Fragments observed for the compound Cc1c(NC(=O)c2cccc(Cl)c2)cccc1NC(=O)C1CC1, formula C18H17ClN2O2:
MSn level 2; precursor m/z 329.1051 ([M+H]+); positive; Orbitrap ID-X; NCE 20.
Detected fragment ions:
#1 138.9940 <5%>
#2 192.1014 <2%>
#3 261.0779 <8%>
#4 311.0943 <20%>
#5 329.1046 <100%>
